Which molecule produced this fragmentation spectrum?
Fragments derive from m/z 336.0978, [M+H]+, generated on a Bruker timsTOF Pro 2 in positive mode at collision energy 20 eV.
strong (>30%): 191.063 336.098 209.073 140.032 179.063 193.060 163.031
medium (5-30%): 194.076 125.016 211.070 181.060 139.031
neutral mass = 335.0900
fragments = 209.073 C12H14ClO+; 191.063 C12H12Cl+; 140.032 C4H5F3NO+; 139.031 C8H8Cl+
formula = C15H17ClF3NO2
groups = amide; benzene ring; trifluoromethyl; aryl chloride
smiles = O=C(CC(F)(F)F)NCC1(c2ccccc2Cl)CCOCC1
